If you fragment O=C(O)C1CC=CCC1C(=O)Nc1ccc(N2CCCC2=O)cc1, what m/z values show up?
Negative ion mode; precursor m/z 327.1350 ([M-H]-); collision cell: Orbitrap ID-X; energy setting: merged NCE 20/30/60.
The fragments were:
[107.0496, 19]
[151.0394, 80]
[175.0868, 67]
[283.1445, 42]
[327.1348, 100]
